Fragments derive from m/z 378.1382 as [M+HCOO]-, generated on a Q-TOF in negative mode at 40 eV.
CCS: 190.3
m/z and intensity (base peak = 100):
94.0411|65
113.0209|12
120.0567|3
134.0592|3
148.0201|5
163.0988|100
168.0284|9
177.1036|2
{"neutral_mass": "333.1401", "formula": "C16H17F2N5O", "smiles": "C1CN(C(=O)NCc2cc(F)ccc2F)CCN1c1cccnn1"}
